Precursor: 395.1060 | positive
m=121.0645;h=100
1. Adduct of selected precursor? [M+H]+
2. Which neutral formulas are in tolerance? C21H18N2O4S (0.0 ppm), C13H26Cl2FN2O4P (-1.0 ppm), C12H17F6N4O2P (-1.5 ppm), C18H22ClF3O2S (+1.5 ppm), C23H20Cl2N2 (-4.1 ppm); 99 CHNOPSFCl formulas within 5 ppm
3. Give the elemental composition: C21H18N2O4S
4. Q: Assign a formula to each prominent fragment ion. 121.0645 C8H9O+
5. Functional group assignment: phenol, methoxy, aniline nitrogen, sulfonamide, benzene ring
6. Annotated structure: COc1ccc(CN(C2=NS(=O)(=O)c3ccccc32)c2ccc(O)cc2)cc1
7. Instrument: Orbitrap ID-X
8. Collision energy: NCE 20%
